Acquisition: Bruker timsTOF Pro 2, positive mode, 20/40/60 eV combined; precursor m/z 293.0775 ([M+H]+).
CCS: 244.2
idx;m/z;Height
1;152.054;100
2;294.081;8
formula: C14H16N2OS2
fragments: 152.054 C8H10NS+
smiles: O=C(Cc1cccs1)NC1(c2nccs2)CCCC1
